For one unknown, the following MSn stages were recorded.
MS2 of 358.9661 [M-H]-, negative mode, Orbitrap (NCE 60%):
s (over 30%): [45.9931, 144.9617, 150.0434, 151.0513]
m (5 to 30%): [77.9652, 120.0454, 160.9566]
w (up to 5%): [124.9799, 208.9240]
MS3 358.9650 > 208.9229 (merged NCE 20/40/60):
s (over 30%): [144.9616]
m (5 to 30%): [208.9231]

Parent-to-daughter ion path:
C13H9Cl2N2O4S- -(C7H6N2O2)-> C6H3Cl2O2S-
{"formula": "C13H10Cl2N2O4S", "smiles": "Cc1cc([N+](=O)[O-])ccc1NS(=O)(=O)c1cc(Cl)ccc1Cl"}
